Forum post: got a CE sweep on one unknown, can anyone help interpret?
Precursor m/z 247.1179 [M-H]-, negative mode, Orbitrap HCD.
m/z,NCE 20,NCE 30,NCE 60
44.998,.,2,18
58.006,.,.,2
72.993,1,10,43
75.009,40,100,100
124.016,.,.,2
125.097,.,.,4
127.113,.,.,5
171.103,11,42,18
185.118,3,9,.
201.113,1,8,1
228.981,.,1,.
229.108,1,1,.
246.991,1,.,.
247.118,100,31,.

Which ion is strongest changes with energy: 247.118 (C11H19O6-) at the low end, 75.009 (C2H3O3-) at the high end.
Question: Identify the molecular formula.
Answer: C11H20O6
Question: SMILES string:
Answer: O=C(O)CCCCCCCC(O)C(O)C(=O)O
Question: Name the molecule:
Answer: 2,3-Dihydroxyundecanedioic acid
